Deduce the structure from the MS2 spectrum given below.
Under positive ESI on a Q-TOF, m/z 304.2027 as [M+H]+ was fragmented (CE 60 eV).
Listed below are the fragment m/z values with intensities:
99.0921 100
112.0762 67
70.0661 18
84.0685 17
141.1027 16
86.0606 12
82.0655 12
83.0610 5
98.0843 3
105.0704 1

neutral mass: 303.1947
precursor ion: C17H26N3O2+
fragments: 141.1027 C7H13N2O+, 112.0762 C6H10NO+, 99.0921 C5H11N2+, 84.0685 C4H8N2+, 70.0661 C4H8N+
formula: C17H25N3O2
rdbe: 7
groups: amide, tertiary amine, benzene ring, piperazine
smiles: CC(=O)N1CCN(CCC(=O)Nc2cccc(C)c2C)CC1
